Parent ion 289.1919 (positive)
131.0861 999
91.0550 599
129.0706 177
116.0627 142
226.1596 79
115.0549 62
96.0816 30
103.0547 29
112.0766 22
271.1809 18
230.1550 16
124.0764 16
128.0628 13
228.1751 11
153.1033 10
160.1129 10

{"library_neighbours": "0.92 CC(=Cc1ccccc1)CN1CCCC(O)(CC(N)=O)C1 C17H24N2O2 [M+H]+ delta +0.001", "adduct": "[M+H]+", "formula": "C17H24N2O2", "fragments": "131.0861 C10H11+, 129.0706 C10H9+, 91.0550 C7H7+", "diagnostic_ions": "91.0550 = benzyl/tropylium", "smiles": "C(C=Cc1ccccc1)CN1CCCC(O)(CC(N)=O)C1", "instrument": "Bruker timsTOF Pro 2", "collision_energy": "40 eV", "ccs": "169.9"}
